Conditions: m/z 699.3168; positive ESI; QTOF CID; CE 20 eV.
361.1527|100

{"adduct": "[2M+Na]+", "formula": "C20H22N2O3", "fragments": "361.1527 C20H22N2NaO3+"}
